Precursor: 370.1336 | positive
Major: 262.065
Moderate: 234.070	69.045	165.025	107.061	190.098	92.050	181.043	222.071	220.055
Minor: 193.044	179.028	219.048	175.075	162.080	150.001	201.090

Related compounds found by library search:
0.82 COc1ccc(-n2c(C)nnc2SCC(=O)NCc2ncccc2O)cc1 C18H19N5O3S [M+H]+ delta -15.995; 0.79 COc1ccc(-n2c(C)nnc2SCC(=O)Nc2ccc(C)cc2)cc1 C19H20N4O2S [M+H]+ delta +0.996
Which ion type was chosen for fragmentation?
[M+H]+
Mass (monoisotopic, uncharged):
369.1259
Chemical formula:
C18H19N5O2S
Which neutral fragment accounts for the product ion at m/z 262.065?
C6H8N2
Structure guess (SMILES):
COc1ccc(-n2c(C)nnc2SCC(=O)NCc2cccnc2)cc1
Which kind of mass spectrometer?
Bruker timsTOF Pro 2
Which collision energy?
40 eV
CCS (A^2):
185.9
